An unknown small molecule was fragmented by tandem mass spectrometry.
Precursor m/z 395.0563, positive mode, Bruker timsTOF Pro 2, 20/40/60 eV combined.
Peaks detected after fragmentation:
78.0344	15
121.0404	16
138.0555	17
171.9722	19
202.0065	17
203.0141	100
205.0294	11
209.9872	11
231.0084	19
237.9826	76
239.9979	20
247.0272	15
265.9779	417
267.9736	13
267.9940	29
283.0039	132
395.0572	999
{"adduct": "[M+H]+", "formula": "C18H16Cl2N2O4", "smiles": "O=C(NC1CCC(C(=O)O)C1)c1ccc(Oc2cccc(Cl)c2Cl)nc1"}
